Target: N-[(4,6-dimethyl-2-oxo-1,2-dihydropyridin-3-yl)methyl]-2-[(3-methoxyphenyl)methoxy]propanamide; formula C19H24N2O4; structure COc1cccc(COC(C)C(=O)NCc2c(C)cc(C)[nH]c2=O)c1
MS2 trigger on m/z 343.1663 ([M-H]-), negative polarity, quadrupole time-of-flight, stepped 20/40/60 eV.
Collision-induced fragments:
72.045 = 7 [C3H6NO-],
122.061 = 11 [C7H8NO-],
134.061 = 17 [C8H8NO-],
208.098 = 82 [C11H14NO3-],
343.166 = 100 [C19H23N2O4-]
CCS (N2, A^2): 183.2
